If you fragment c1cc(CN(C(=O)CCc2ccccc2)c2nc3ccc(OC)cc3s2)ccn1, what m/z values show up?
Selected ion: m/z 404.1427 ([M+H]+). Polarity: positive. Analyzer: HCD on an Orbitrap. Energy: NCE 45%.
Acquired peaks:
mz | rel_int
80.0494 | 5
93.0572 | 9
180.0352 | 22
240.0353 | 3
255.0585 | 3
256.0539 | 6
271.0774 | 100
272.0854 | 17
295.0777 | 8
386.1317 | 5
